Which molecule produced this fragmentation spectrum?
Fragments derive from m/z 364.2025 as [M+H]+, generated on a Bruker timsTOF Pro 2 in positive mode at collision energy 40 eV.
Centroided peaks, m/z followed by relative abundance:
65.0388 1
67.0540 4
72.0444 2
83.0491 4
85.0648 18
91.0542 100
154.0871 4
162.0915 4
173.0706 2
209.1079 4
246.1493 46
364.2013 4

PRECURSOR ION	C22H26N3O2+
FRAGMENTS	246.1493 C15H20NO2+, 162.0915 C10H12NO+, 91.0542 C7H7+, 85.0648 C5H9O+, 67.0540 C5H7+
FORMULA	C22H25N3O2
GROUPS	amide; benzene ring; imidazole
SMILES	O=C(CCn1cnc2ccccc21)N(Cc1ccccc1)CC1CCCO1
